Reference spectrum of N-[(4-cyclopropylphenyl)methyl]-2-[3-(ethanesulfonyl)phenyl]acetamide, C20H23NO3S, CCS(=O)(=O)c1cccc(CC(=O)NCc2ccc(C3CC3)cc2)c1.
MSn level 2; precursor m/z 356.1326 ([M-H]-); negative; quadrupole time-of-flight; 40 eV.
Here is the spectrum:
(63.962 0.03)
(90.046 0.03)
(93.002 0.24)
(154.010 1.00)
(183.050 0.38)
